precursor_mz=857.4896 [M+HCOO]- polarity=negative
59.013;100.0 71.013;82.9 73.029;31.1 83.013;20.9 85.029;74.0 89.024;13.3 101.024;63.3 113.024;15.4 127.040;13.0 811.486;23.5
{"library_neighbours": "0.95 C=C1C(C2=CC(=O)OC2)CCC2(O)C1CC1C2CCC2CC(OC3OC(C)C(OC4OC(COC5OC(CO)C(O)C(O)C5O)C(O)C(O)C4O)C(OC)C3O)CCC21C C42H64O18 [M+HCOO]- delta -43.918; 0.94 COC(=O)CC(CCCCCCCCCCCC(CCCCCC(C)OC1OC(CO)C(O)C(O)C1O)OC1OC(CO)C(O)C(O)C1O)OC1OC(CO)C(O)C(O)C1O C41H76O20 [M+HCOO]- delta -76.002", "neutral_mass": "812.4922", "formula": "C43H72O14", "precursor_ion": "C44H73O16-", "fragments": "811.486 C43H71O14-; 113.024 C5H5O3-; 101.024 C4H5O3-; 85.029 C4H5O2-; 83.013 C4H3O2-; 73.029 C3H5O2-; 71.013 C3H3O2-; 59.013 C2H3O2-", "diagnostic_ions": "113.024 = hexuronic-acid or hexose ring fragment; 59.013 = acetate or sugar cross-ring ion", "np_class": "Terpenoids; Triterpenoids; Oleanane triterpenoids", "smiles": "COC1C=C2C3CC(C)(C)CCC3(CO)C(O)CC2(C)C2(C)CCC3C(C)(CO)C(OC4OC(C)C(O)C(OC5OC(CO)C(O)C(O)C5O)C4O)CCC3(C)C12", "reported_from": "Bupleurum falcatum, Bupleurum scorzonerifolium, among others", "instrument": "Orbitrap ID-X", "collision_energy": "merged NCE 15/20/60"}
